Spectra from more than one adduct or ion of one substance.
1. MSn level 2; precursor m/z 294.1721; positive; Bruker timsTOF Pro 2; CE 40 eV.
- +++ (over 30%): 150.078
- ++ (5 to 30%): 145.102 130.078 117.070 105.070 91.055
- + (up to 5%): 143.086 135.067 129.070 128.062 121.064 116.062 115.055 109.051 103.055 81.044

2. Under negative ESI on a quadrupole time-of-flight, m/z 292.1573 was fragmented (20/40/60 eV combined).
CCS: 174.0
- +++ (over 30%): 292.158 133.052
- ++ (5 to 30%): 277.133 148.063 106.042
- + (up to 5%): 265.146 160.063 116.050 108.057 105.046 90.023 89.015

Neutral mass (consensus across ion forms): 293.1648 from 294.1721 as [M+H]+, 293.1646 from 292.1573 as [M-H]-
State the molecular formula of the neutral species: C17H19N5
What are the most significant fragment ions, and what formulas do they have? from the [M+H]+ precursor, 150.078 C6H8N5+, 145.102 C11H13+, 130.078 C10H10+, 117.070 C9H9+, 91.055 C7H7+
Structure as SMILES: Cc1nnc2ccc(NC3C(c4ccccc4)C3(C)C)nn12
